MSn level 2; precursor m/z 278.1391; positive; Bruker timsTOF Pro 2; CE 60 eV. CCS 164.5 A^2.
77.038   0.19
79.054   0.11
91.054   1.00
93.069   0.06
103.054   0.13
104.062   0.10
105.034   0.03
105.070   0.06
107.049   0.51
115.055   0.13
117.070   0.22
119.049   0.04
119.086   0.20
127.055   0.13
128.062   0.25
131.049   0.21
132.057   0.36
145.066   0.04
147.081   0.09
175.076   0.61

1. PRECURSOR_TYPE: [M+H]+
2. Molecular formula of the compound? C15H19NO4
3. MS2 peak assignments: 175.076 C11H11O2+, 107.049 C7H7O+, 91.054 C7H7+
4. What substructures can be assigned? ester, amide, phenol, methoxy, benzene ring
5. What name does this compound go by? methyl 3-[(3-hydroxy-5,6,7,8-tetrahydronaphthalen-2-yl)formamido]propanoate
6. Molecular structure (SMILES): C1CCc2cc(O)c(C(=O)NCCC(=O)OC)cc2C1
